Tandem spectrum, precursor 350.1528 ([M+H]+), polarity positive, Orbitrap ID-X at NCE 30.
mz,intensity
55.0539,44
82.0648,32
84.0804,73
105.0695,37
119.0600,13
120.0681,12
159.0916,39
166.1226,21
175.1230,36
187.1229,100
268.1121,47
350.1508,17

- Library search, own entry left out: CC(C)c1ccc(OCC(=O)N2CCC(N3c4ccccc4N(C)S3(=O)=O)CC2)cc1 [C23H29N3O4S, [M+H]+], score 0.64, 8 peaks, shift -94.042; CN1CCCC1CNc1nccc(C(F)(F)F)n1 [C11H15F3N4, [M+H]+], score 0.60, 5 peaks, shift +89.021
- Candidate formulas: C16H25ClFNO4 (-0.3 ppm), C17H23N3O3S (-1.4 ppm), C19H24ClNO3 (+3.0 ppm); 32 CHNOPSFCl formulas within 5 ppm
- Which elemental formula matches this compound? C17H23N3O3S
- Fragment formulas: 268.1121 C12H18N3O2S+, 187.1229 C12H15N2+, 175.1230 C11H15N2+, 166.1226 C10H16NO+, 159.0916 C10H11N2+, 84.0804 C5H10N+, 82.0648 C5H8N+, 55.0539 C4H7+
- Tentative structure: CN1c2ccccc2N(C2CCN(C(=O)C3CCC3)CC2)S1(=O)=O
